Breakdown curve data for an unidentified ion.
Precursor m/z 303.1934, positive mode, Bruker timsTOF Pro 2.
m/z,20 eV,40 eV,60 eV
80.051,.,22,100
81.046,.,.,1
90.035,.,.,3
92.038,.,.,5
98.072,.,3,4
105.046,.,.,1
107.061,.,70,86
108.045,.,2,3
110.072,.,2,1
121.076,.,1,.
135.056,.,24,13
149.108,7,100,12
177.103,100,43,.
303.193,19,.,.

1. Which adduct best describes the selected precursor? [M+H]+
2. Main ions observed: 177.103 C10H13N2O+, 149.108 C9H13N2+, 135.056 C7H7N2O+, 107.061 C6H7N2+
3. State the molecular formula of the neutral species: C15H22N6O
4. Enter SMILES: CCCn1ncc(C(=O)NCc2nnc(C)n2C)c1C1CC1
